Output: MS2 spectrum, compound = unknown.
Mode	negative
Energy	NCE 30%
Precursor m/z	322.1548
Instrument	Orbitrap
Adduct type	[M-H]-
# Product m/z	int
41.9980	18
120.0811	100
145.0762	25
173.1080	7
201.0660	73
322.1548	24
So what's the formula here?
C19H21N3O2
Inferred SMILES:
Cc1cc(C)cc(NC(=O)NC2CCN(c3ccccc3)C2=O)c1
State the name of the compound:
1-(3,5-DIMETHYLPHENYL)-3-(2-OXO-1-PHENYLPYRROLIDIN-3-YL)UREA
